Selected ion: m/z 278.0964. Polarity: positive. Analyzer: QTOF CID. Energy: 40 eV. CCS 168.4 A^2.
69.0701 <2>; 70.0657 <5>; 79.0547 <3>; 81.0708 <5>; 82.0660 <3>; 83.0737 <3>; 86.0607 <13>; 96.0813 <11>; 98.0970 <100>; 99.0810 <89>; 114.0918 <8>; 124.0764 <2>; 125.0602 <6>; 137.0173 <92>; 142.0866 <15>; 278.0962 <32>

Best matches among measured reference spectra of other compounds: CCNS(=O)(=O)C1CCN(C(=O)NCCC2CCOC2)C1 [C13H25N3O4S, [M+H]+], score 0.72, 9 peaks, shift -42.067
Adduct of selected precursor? [M+H]+
Candidate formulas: C10H16FN3O3S (-1.9 ppm), C13H15N3O2S (+2.3 ppm), C9H15N3O7 (-6.8 ppm); 31 CHNOPSFCl formulas within 10 ppm
Give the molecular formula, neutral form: C13H15N3O2S
Which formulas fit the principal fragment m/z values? 142.0866 C7H12NO2+, 137.0173 C6H5N2S+, 125.0602 C7H9O2+, 114.0918 C6H12NO+, 99.0810 C6H11O+, 98.0970 C6H12N+, 96.0813 C6H10N+, 86.0607 C4H8NO+
SMILES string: n1c(C(=O)N2CCCC(O)C2C)sc2ccncc12
